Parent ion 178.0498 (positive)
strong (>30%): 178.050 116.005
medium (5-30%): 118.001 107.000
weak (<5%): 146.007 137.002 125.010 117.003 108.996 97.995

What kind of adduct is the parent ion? [M+H]+
MONOISOTOPIC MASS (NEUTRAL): 177.0426
From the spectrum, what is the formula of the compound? C9H7NO3
SMILES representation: Cc1nc2ccc(C(=O)O)cc2o1
Instrument: Orbitrap ID-X
CE: NCE 20
